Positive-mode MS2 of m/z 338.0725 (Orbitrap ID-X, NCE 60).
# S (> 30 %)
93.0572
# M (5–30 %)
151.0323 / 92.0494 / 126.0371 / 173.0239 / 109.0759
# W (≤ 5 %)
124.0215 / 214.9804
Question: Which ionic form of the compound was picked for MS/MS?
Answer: [M+H]+
Question: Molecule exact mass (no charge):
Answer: 337.0652
Question: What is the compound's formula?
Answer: C15H16ClN3O2S
Question: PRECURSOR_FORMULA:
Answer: C15H17ClN3O2S+
Question: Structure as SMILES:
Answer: COc1cc(NC(=S)NCc2cccnc2)c(OC)cc1Cl
